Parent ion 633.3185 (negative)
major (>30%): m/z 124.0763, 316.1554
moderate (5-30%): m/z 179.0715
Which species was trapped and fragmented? [2M-H]-
Which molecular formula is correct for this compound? C18H23NO4
Deduced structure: c1ccc(CC(CNC(=O)C2CC2C2CC2)C(=O)O)c(OC)c1
Instrument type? Bruker timsTOF Pro 2
Energy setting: 60 eV
Collision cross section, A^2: 251.5
